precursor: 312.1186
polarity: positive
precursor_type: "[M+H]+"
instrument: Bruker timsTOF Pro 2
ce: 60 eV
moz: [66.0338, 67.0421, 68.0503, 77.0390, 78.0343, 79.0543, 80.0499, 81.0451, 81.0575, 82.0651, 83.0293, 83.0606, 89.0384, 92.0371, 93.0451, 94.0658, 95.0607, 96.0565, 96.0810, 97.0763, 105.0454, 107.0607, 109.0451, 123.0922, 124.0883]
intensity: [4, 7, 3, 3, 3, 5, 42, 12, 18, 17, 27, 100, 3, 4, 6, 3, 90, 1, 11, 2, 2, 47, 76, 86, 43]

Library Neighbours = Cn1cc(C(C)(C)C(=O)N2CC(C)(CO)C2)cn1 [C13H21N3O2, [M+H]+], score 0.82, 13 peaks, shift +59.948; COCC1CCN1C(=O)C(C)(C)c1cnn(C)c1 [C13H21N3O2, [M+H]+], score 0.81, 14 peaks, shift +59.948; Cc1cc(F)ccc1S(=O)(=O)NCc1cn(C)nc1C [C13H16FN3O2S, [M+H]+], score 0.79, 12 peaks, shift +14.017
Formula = C14H18FN3O2S
Fragments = 123.0922 C7H11N2+, 109.0451 C7H6F+, 107.0607 C6H7N2+, 83.0606 C4H7N2+, 81.0451 C4H5N2+
Smiles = Cc1cc(F)cc(S(=O)(=O)NC(C)(C)c2cnn(C)c2)c1
